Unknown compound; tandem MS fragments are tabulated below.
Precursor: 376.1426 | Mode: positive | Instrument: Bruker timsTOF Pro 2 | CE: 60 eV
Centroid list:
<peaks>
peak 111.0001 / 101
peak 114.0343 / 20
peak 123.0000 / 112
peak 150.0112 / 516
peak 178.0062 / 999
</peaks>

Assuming [M+H]+, what neutral mass results? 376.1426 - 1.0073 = 375.1353 Da.
At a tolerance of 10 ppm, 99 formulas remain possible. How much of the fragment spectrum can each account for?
C14H19F2N5O5 -0.3 ppm, 100%
C19H22ClN3O3 +0.9 ppm, 100%
C18H22N3O4P +1.4 ppm, 100%
C17H18FN5O4 +2.8 ppm, 100%
The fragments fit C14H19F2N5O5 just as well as C19H22ClN3O3, but the true formula is C19H22ClN3O3 (+0.9 ppm, RDBE 10).
Explained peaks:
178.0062 C9H5ClNO+, loss of C10H18N2O2
150.0112 C8H5ClN+, loss of C11H18N2O3
111.0001 C6H4Cl+, loss of C13H19N3O3
Give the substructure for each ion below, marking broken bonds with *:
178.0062 *c1onc(-c2ccccc2Cl)c1*
111.0001 *c1ccccc1Cl
Note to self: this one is Cc1onc(-c2ccccc2Cl)c1C(=O)NCC(=O)NC1CCCCC1, C19H22ClN3O3.
